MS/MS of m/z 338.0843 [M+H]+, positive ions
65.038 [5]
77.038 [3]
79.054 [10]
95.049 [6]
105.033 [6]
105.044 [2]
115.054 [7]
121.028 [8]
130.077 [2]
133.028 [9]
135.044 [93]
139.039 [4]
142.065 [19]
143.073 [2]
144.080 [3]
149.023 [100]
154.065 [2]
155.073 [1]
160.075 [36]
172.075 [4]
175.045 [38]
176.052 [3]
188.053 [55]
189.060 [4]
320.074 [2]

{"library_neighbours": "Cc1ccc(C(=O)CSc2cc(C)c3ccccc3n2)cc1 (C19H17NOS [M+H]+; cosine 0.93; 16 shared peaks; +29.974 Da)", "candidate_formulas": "C19H15NO3S (-0.7 ppm), C12H15N7OS2 (-2.7 ppm), C13H18Cl2FN3O2 (+3.0 ppm), C14H15F4NO2S (+3.1 ppm); 42 CHNOPSFCl formulas within 5 ppm", "formula": "C19H15NO3S", "fragments": "188.053 C11H10NS+; 175.045 C10H9NS+; 149.023 C8H5O3+; 142.065 C10H8N+; 135.044 C8H7O2+; 133.028 C8H5O2+; 121.028 C7H5O2+; 79.054 C6H7+", "groups": "ketone; thioether; benzene ring; pyridine", "smiles": "Cc1cc(SCC(=O)c2ccc3c(c2)OCO3)nc2ccccc12", "instrument": "Orbitrap ID-X", "collision_energy": "NCE 60"}
